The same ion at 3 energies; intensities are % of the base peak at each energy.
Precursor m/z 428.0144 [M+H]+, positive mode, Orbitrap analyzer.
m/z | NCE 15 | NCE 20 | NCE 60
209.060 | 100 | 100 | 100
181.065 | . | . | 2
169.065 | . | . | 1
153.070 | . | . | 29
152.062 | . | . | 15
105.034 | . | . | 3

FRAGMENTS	209.060 C14H9O2+; 153.070 C12H9+; 152.062 C12H8+
FORMULA	C20H14INO2
SMILES	O=C1c2ccccc2C(O)(c2ccccc2)N1c1ccc(I)cc1
